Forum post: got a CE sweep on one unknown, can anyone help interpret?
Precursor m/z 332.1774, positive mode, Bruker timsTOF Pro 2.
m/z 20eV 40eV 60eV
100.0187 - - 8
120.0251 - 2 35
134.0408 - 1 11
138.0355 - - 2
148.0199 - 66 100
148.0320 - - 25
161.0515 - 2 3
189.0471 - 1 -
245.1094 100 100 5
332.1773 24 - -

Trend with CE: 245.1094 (C14H14FN2O+) dominant early, 148.0199 (C8H3FNO+) dominant late.
Anyone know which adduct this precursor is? [M+H]+. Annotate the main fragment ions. 245.1094 C14H14FN2O+, 148.0199 C8H3FNO+, 134.0408 C8H5FN+, 120.0251 C7H3FN+. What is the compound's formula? C18H22FN3O2. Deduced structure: N#Cc1cc(C(=O)N2CCCCC2CN2CCOCC2)ccc1F.
